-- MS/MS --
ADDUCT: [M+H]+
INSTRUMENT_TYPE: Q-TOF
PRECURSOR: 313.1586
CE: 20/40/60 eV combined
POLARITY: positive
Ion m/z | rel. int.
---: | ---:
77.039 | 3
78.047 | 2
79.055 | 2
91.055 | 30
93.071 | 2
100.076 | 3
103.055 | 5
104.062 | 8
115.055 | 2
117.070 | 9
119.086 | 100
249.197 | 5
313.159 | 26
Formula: C15H24N2O3S
Smiles: CCc1ccc(CS(=O)(=O)NCC2CN(C)CCO2)cc1
